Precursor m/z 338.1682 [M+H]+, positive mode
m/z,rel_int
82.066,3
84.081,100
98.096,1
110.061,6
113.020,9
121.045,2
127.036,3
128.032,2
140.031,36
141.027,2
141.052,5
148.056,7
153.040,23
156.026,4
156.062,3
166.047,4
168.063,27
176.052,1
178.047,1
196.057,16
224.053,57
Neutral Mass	337.1602
Formula	C17H21F2N3O2
Smiles	CNC1CCCN(C(=O)C2CCN(c3cc(F)cc(F)c3)C2=O)C1
Name	1-(3,5-difluorophenyl)-3-[3-(methylamino)piperidine-1-carbonyl]pyrrolidin-2-one
Instrument	Bruker timsTOF Pro 2
Collision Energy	60 eV
Ccs	177.3
